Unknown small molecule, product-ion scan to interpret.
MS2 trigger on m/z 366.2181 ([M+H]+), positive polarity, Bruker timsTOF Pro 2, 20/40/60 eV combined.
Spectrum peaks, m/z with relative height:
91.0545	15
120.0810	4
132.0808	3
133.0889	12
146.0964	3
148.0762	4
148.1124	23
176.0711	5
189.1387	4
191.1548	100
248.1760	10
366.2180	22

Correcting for [M+H]+, the parent compound comes out at 366.2181 - 1.0073 = 365.2108 Da.
Formula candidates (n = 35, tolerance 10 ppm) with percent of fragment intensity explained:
C22H27N3O2 +1.4 ppm, 100%
C19H28FN3O3 -1.8 ppm, 100%
C15H24FN9O +5.6 ppm, 97%
C19H31N3O2S -7.9 ppm, 100%
Tie-break: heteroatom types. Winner C22H27N3O2 (+1.4 ppm, RDBE 11); runner-up C19H28FN3O3 needs more element kinds.
Breaking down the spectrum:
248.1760 C14H22N3O+, loss of C8H6O
191.1548 C12H19N2+, loss of C10H9NO2
189.1387 C12H17N2+, loss of C10H11NO2
176.0711 C10H10NO2+, loss of C12H18N2
148.1124 C10H14N+, loss of C12H14N2O2
148.0762 C9H10NO+, loss of C13H18N2O
133.0889 C9H11N+, loss of C13H17N2O2
120.0810 C8H10N+, loss of C14H18N2O2
91.0545 C7H7+, loss of C15H21N3O2; benzyl/tropylium
The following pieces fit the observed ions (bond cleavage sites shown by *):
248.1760 *NCC(=O)N1CCN(c2cccc(C)c2C)CC1
191.1548 *N1CCN(c2cccc(C)c2C)CC1
189.1387 *N1CCN(c2cccc(C)c2C)CC1
176.0711 *C(=O)CNC(=O)Cc1ccccc1
ID: Cc1cccc(N2CCN(C(=O)CNC(=O)Cc3ccccc3)CC2)c1C  FORMULA: C22H27N3O2
